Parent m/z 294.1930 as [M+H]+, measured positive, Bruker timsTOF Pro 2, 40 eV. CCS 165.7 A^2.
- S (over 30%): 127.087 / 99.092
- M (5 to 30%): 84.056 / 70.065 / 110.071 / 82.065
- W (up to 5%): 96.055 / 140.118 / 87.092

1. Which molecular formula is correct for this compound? C14H23N5O2
2. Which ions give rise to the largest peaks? 127.087 C6H11N2O+, 110.071 C5H8N3+, 99.092 C5H11N2+, 84.056 C3H6N3+, 70.065 C4H8N+
3. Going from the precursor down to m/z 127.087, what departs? C8H13N3O
4. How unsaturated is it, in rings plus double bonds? 6
5. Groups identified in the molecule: amide, lactam, tertiary amine, piperazine, pyrazole
6. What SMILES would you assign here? C(=O)(Nc1ccnn1C(C)CC)C(C)N1CCNC(=O)C1
